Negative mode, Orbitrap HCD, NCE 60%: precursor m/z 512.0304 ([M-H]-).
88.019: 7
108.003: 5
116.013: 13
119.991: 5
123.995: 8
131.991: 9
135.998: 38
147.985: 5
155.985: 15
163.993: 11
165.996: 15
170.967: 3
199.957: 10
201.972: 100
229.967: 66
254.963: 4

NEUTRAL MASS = 513.0373
FORMULA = C21H15ClF3N3O5S
FRAGMENTS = 123.995 C6H3ClN-, 88.019 C6H2N-
SMILES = CCOC(=O)c1c(Nc2ccccc2C(F)(F)F)sc(C(=O)c2ccc(Cl)c([N+](=O)[O-])c2)c1N
